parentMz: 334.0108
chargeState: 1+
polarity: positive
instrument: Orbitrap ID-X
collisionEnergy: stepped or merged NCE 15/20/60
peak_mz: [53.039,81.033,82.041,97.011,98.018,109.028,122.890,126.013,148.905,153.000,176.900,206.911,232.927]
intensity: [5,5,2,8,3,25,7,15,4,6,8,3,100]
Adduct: [M+H]+
Molecular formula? C12H16BrNO3S
What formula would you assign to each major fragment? 232.927 C7H6BrO2S+; 126.013 C6H6OS+; 97.011 C5H5S+
Resolved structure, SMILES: Brc1sc(CNCC2CCOC2)c2c1OCCO2
